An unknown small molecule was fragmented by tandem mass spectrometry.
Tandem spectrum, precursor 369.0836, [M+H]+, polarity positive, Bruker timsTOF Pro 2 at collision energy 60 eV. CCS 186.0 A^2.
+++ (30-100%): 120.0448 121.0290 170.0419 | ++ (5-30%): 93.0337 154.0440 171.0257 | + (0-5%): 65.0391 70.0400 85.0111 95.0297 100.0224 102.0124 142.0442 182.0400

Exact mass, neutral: 368.0755
Parent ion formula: C15H15F2N4O3S+
Formula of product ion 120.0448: C7H6NO+
Suggest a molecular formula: C15H14F2N4O3S
RDBE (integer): 10
Best-matching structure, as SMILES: O=C(CSc1nncn1C1CC1)NC(=O)c1ccc(OC(F)F)cc1
